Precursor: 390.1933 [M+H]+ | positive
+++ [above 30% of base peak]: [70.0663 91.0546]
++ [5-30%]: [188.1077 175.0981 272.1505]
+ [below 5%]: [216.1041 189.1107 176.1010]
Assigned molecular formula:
C22H23N5O2
Fragment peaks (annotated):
272.1505 C14H18N5O+, 188.1077 C12H14NO+, 175.0981 C9H11N4+, 91.0546 C7H7+, 70.0663 C4H8N+
Which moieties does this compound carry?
amide, benzene ring, pyridine, pyrrolidine, pyrazole
Which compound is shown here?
1-(2-phenylacetyl)-N-{1-[(pyridin-4-yl)methyl]-1H-pyrazol-4-yl}pyrrolidine-2-carboxamide
Putative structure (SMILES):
O=C(Nc1cnn(Cc2ccncc2)c1)C1CCCN1C(=O)Cc1ccccc1
MS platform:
Bruker timsTOF Pro 2
Collision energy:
40 eV
CCS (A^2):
184.4
